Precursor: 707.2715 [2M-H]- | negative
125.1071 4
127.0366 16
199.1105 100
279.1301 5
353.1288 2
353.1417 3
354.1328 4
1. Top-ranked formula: C17H20F2N2O4
2. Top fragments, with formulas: 127.0366 C7H5F2-; 125.1071 C7H13N2-
3. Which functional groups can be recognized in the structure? carboxylic acid; amide; tertiary amine; benzene ring; piperazine; aryl fluoride
4. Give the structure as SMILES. O=C(Cc1cc(F)ccc1F)N1CCN(C2(C(=O)O)CCOC2)CC1
5. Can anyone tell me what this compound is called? 3-{4-[2-(2,5-difluorophenyl)acetyl]piperazin-1-yl}oxolane-3-carboxylic acid
6. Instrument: Bruker timsTOF Pro 2
7. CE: 60 eV
8. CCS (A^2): 251.3
